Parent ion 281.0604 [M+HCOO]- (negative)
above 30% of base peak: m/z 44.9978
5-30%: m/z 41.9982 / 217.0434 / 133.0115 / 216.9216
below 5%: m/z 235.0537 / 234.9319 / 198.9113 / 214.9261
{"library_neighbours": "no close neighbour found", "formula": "C11H12N2O2S", "fragments": "235.0537 C11H11N2O2S-, 217.0434 C11H9N2OS-, 133.0115 C8H5S-, 44.9978 CHO2-, 41.9982 CNO-", "diagnostic_ions": "41.9982 = cyanate", "class": "1-benzothiophenes", "smiles": "CC(c1cc2ccccc2s1)N(O)C(N)=O", "name": "Zileuton", "instrument": "Orbitrap ID-X, MSn scans merged into one pseudo-MS2", "collision_energy": "NCE 15/20/40/60 merged"}
